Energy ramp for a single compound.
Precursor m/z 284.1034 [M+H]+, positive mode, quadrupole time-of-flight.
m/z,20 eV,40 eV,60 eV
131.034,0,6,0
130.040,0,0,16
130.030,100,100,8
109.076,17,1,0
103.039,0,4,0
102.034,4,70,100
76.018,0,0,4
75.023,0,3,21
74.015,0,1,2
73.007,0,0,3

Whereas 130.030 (C8H4NO+) is the most intense fragment under gentle conditions, 102.034 (C7H4N+) prevails under harsh ones.
FRAGMENTS	130.030 C8H4NO+; 109.076 C6H9N2+; 102.034 C7H4N+; 75.023 C6H3+
FORMULA	C15H13N3O3
NAME	4-cyano-N-cyclopropyl-N-(2,5-dioxopyrrolidin-3-yl)benzamide
SMILES	N#Cc1ccc(C(=O)N(C2CC2)C2CC(=O)NC2=O)cc1
